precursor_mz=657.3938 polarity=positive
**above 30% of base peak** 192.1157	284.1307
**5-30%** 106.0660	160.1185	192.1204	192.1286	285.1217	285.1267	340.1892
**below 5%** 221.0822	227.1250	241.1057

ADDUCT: [2M+Na]+
FORMULA: C17H24FN5
PRECURSOR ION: C34H48F2N10Na+
FRAGMENTS: 340.1892 C17H24FN5Na+; 284.1307 C15H15FN5+; 192.1204 C7H15N5Na+
SMILES: CC(C)(C)n1nnnc1CN(Cc1cccc(F)c1)C1CCC1
INSTRUMENT: Bruker timsTOF Pro 2
COLLISION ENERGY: 60 eV
CCS: 243.9
